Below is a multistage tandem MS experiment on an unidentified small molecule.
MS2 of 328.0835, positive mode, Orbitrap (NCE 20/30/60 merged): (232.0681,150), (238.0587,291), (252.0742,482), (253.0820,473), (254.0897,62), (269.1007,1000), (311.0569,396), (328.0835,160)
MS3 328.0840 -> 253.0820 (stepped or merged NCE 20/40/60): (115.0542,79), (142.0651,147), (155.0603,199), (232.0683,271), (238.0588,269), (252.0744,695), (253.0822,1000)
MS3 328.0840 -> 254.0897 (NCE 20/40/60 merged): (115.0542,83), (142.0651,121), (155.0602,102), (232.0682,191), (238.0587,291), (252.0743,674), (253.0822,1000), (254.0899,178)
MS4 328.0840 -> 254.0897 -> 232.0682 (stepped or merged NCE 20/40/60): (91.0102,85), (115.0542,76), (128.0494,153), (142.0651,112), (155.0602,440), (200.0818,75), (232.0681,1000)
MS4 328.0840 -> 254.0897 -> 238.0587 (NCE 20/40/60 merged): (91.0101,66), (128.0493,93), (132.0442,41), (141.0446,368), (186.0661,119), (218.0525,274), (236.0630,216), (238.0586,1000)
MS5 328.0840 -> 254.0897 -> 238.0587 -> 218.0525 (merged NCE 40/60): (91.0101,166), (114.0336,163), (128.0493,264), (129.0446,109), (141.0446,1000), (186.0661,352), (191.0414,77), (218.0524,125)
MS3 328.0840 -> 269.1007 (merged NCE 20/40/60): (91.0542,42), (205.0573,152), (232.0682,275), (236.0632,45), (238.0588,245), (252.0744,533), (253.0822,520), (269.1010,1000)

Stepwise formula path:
C13H13F3N5S+ -(CH3N2S)-> C12H10F3N3+
C13H13F3N5S+ -(CH2N2S)-> C12H11F3N3+ -(FH3)-> C12H8F2N3+
C13H13F3N5S+ -(CH2N2S)-> C12H11F3N3+ -(CH4)-> C11H7F3N3+ -(FH)-> C11H6F2N3+
C13H13F3N5S+ -(CHNS)-> C12H12F3N4+
Which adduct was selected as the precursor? [M+H]+. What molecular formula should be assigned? C13H12F3N5S. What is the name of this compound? 2-Thiosemicarbazido-6-(m-tolyl)-4-(trifluoromethyl)pyrimidine. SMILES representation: Cc1cccc(-c2cc(C(F)(F)F)nc(NNC(N)=S)n2)c1.
